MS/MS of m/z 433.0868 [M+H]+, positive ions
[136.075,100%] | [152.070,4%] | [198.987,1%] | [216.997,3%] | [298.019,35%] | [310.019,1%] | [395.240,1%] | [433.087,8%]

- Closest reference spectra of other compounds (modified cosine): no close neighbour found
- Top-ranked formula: C19H21BrN4O3
- Formula, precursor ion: C19H22BrN4O3+
- Neutral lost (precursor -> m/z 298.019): C8H9NO
- Identify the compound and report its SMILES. COc1ccc(N2CC(C(=O)N3CC(Cn4cc(Br)cn4)C3)CC2=O)cc1
- MS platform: Orbitrap ID-X
- Collision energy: NCE 30%
